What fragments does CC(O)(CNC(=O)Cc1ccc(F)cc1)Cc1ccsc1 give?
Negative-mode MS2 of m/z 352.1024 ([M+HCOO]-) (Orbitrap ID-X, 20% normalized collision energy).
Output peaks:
s 30-100%: m/z 44.9976 306.0957 208.0768
